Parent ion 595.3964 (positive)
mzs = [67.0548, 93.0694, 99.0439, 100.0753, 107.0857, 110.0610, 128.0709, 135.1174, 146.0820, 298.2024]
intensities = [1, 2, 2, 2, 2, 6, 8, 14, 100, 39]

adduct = [2M+H]+
formula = C16H27NO4
fragments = 298.2024 C16H28NO4+; 146.0820 C6H12NO3+; 135.1174 C10H15+
name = 1-(4-cyclohexylbutanoyl)-4-hydroxypiperidine-4-carboxylic acid
smiles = C1CCC(CCCC(=O)N2CCC(O)(C(=O)O)CC2)CC1
instrument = Bruker timsTOF Pro 2
collision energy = 60 eV
ccs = 257.1
